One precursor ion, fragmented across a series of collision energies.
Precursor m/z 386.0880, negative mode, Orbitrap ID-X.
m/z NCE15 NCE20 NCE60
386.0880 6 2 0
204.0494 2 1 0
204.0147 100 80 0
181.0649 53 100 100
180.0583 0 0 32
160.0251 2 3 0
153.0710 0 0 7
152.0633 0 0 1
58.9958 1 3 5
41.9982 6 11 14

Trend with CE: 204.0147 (C7H10NO2S2-) dominant early, 181.0649 (C13H9O-) dominant late.
Q: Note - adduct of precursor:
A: [M-H]-
Q: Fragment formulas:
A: 204.0147 C7H10NO2S2-, 181.0649 C13H9O-, 180.0583 C13H8O-, 41.9982 CNO-
Q: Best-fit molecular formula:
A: C20H21NO3S2
Q: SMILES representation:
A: O=C(NCC1(O)CSCCSC1)C1c2ccccc2Oc2ccccc21
Q: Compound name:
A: N-[(6-hydroxy-1,4-dithiepan-6-yl)methyl]-9H-xanthene-9-carboxamide
